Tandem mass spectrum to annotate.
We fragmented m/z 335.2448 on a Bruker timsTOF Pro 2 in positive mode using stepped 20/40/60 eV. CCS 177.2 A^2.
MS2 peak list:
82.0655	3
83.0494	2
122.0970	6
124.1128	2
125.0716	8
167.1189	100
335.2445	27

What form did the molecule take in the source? [M+H]+. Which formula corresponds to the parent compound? C18H30N4O2. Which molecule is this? N-[(1-cyclopropylpyrrolidin-3-yl)methyl]-4-(2-methylcyclopropanecarbonyl)piperazine-1-carboxamide. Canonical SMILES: CC1CC1C(=O)N1CCN(C(=O)NCC2CCN(C3CC3)C2)CC1.
